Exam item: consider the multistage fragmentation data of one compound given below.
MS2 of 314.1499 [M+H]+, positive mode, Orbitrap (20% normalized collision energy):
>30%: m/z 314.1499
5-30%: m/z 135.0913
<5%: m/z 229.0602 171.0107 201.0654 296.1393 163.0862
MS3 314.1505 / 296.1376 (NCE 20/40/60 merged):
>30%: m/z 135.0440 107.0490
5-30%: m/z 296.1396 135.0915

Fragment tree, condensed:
C17H20N3O3+, minus H2O gives C17H18N3O2+
formula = C17H19N3O3
smiles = O=C(Cc1cn2c(n1)CCCC2)NCc1ccc(C(=O)O)cc1
name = 4-[(2-{5H,6H,7H,8H-imidazo[1,2-a]pyridin-2-yl}acetamido)methyl]benzoic acid
